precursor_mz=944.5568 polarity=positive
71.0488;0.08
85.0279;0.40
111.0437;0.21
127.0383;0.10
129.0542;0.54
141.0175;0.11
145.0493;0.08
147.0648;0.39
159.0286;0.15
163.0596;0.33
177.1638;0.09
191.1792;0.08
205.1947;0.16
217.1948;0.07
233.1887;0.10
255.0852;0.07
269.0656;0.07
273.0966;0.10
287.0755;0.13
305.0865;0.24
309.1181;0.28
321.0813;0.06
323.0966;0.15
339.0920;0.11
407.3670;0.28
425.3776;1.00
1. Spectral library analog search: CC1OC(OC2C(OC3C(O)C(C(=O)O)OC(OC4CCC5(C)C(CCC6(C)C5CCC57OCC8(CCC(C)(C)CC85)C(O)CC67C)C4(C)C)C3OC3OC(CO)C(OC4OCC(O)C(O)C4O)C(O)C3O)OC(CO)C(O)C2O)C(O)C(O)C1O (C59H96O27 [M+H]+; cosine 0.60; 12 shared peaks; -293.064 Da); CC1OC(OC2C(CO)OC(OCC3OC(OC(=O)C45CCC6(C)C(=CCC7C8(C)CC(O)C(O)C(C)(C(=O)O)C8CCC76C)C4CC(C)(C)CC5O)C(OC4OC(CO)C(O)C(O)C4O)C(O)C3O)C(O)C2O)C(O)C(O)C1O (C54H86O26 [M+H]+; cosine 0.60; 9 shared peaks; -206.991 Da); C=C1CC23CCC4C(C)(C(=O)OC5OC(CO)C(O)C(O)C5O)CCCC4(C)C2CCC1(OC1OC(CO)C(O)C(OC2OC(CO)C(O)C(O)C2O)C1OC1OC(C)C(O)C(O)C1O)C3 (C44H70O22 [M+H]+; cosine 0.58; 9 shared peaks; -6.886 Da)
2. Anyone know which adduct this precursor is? [M+NH4]+
3. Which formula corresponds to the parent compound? C48H78O17
4. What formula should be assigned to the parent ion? C48H82NO17+
5. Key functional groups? carboxylic acid; alcohol; glycoside
6. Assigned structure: CC1OC(OC2C(OC3C(OC4CCC5(C)C(CCC6(C)C5CC=C5C7CC(C)(C)CC(O)C7(C)CCC56C)C4(C)C)OC(C(=O)O)C(O)C3O)OC(CO)C(O)C2O)C(O)C(O)C1O
7. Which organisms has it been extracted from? Pueraria montana, Abrus precatorius
8. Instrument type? Orbitrap ID-X
9. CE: 20% (normalized)
